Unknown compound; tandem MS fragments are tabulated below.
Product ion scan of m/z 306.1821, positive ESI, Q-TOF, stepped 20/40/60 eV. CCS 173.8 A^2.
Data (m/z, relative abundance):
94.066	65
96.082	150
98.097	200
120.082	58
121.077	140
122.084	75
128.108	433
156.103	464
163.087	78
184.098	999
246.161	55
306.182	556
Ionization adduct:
[M+H]+
Identify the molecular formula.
C16H23N3O3
functional_groups:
amide; lactam; methoxy; pyridine
Which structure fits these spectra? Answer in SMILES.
COC1CCCCN(CC(=O)NCc2ccncc2C)C1=O
